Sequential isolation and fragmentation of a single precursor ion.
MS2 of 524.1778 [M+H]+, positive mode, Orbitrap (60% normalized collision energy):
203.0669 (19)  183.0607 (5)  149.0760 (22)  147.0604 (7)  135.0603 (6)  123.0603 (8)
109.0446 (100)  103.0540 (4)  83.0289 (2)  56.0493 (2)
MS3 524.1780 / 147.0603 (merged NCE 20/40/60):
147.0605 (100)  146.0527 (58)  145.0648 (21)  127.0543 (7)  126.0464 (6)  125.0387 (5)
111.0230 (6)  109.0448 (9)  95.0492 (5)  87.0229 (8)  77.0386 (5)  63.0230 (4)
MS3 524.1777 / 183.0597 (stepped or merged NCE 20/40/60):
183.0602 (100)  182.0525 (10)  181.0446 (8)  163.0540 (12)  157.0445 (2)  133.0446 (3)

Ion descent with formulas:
C28H28ClF5NO+, minus C18H20ClF4NO gives C10H8F+
C28H28ClF5NO+, minus C15H20ClF4NO gives C13H8F+
FORMULA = C28H27ClF5NO
SMILES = OC1(c2ccc(Cl)c(C(F)(F)F)c2)CCN(CCCC(c2ccc(F)cc2)c2ccc(F)cc2)CC1
NAME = Penfluridol
